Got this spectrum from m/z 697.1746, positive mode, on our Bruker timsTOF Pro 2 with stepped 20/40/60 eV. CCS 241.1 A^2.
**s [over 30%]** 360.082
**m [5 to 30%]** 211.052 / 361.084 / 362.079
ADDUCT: [2M+Na]+
FORMULA: C15H19N3O2S2
SMILES: CC(C)NC(=O)CNC(=O)CSCc1nc2ccccc2s1
